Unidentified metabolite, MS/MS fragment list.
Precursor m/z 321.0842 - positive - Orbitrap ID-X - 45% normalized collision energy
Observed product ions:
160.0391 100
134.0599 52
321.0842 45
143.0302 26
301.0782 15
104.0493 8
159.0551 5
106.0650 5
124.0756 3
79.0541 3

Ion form [M+H]+; neutral M computed as 321.0842 - 1.0073 = 320.0769.
Formula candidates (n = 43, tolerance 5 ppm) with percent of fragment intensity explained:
C16H11F3N2O2 -1.1 ppm, 100%
C7H13F4N6O2P -1.4 ppm, 96%
C13H12N4O6 +3.9 ppm, 93%
C11H9FN8O3 -3.9 ppm, 88%
C11H14F2N4O3S +4.5 ppm, 93%
Since C16H11F3N2O2 explains more fragment intensity than any rival, it was chosen (-1.1 ppm, RDBE 11).
So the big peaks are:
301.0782 C16H11F2N2O2+, loss of hydrogen fluoride (FH)
160.0391 C9H6NO2+, loss of C7H6F3N
159.0551 C9H7N2O+, loss of C7H5F3O
134.0599 C8H8NO+, loss of C8H4F3NO
106.0650 C7H8N+, loss of C9H4F3NO2
104.0493 C7H6N+, loss of C9H6F3NO2
79.0541 C6H7+, loss of C10H5F3N2O2
Product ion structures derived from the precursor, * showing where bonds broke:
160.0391 *C(=O)c1cc2nc(C)ccc2o1
134.0599 *c1cc2nc(C)ccc2o1
79.0541 *c1ccc(*)cc1
Formula C16H11F3N2O2 - structure Cc1ccc2oc(C(=O)Nc3ccc(C(F)(F)F)cc3)cc2n1.
